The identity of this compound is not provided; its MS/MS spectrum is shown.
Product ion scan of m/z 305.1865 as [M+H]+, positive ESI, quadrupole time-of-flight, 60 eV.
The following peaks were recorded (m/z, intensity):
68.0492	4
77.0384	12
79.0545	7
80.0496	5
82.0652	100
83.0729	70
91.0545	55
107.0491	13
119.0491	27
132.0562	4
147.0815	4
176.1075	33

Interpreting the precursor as [M+H]+ gives M = 305.1865 - 1.0073, i.e. 304.1792 Da.
Taking C17H24N2O3 from the 15 candidates at 10 ppm (+1.7 ppm error, RDBE 7).
Fragments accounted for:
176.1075 C11H14NO+, loss of C6H11NO2
119.0491 C8H7O+, loss of C9H18N2O2
107.0491 C7H7O+, loss of C10H18N2O2
91.0545 C7H7+, loss of C10H18N2O3
83.0729 C5H9N+, loss of C12H16NO3
82.0652 C5H8N+, loss of C12H17NO3
80.0496 C5H6N+, loss of C12H19NO3
79.0545 C6H7+, loss of C11H18N2O3
77.0384 C6H5+, loss of C11H20N2O3; phenyl
Which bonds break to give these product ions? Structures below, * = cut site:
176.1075 *CN1CCC(Oc2ccccc2)C1
107.0491 *C(*)Oc1ccccc1
83.0729 *CN1CCC(*)C1
82.0652 *CN1CCC(*)C1
Result: N-[(oxolan-2-yl)methyl]-2-(3-phenoxypyrrolidin-1-yl)acetamide | C17H24N2O3 | O=C(CN1CCC(Oc2ccccc2)C1)NCC1CCCO1
